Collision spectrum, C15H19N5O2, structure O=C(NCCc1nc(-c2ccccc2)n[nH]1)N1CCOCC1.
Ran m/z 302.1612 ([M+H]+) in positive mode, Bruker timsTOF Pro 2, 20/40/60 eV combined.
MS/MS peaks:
> (70.029 0.04) C3H4NO+
> (77.039 0.03) C6H5+
> (88.076 0.10) C4H10NO+
> (92.050 0.02)
> (104.050 0.09)
> (114.055 0.03) C5H8NO2+
> (119.061 0.05) C7H7N2+
> (159.080 0.03)
> (172.088 0.46) C10H10N3+
> (215.093 1.00) C11H11N4O+
> (302.162 0.04) C15H20N5O2+
